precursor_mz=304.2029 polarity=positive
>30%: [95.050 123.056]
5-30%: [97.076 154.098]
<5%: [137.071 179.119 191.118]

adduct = [M+H]+
candidate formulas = C10H25N9S (+0.9 ppm), C17H25N3O2 (+3.1 ppm), C12H23F2N7 (-8.8 ppm), C14H26F5N (-9.6 ppm); 11 CHNOPSFCl formulas within 10 ppm
formula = C17H25N3O2
precursor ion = C17H26N3O2+
fragments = 154.098 C7H12N3O+; 123.056 C6H7N2O+; 95.050 C6H7O+
smiles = CCc1c(C(=O)N(C)Cc2ccoc2C)cnn1C(C)(C)C
name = 1-tert-butyl-5-ethyl-N-methyl-N-[(2-methylfuran-3-yl)methyl]-1H-pyrazole-4-carboxamide
instrument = Bruker timsTOF Pro 2
collision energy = 40 eV
ccs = 173.9
